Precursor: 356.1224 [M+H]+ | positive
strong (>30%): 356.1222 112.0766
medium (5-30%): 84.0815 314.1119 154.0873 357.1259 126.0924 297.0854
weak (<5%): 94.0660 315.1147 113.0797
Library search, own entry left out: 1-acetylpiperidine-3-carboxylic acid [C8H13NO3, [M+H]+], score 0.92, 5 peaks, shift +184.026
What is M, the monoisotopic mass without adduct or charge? 355.1144
Candidate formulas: C18H20ClF2NO2 (+0.2 ppm), C16H16F3N3O3 (+2.1 ppm), C13H25NO6S2 (+7.9 ppm); 86 CHNOPSFCl formulas within 10 ppm
Formula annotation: C16H16F3N3O3
PRECURSOR_FORMULA: C16H17F3N3O3+
Report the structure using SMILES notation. CC(=O)N1CCCC(c2nc(-c3ccccc3OC(F)(F)F)no2)C1
Which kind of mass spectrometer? Bruker timsTOF Pro 2
CE: 20/40/60 eV combined
Collision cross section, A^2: 169.4
